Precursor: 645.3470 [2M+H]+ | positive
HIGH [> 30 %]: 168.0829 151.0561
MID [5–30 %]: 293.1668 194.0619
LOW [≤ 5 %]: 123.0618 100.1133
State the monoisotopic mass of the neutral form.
322.1693
Which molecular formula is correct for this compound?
C17H23FN2O3
Give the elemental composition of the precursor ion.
C34H47F2N4O6+
double_bond_equivalents:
7
2D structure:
C=CCC(CC)NC(=O)NCCc1cc(F)cc2c1OCOC2
Identify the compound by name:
1-[2-(6-fluoro-2,4-dihydro-1,3-benzodioxin-8-yl)ethyl]-3-(hex-5-en-3-yl)urea
Instrument:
Bruker timsTOF Pro 2
Which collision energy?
60 eV
CCS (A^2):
246.7
